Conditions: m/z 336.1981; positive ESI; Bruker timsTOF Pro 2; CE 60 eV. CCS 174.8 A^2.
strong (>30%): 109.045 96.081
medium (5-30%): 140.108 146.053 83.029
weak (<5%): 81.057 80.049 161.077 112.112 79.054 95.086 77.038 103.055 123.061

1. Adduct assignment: [M+H]+
2. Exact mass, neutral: 335.1897
3. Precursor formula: C19H27FNO3+
4. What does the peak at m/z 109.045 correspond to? C7H6F+
5. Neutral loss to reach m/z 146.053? C9H20NO3
6. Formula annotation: C19H26FNO3
7. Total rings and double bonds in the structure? 7
8. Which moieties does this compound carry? carboxylic acid; amide; benzene ring; piperidine; aryl fluoride
9. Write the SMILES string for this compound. CC(CC(=O)N1CCCC(CCC(=O)O)C1)Cc1cccc(F)c1
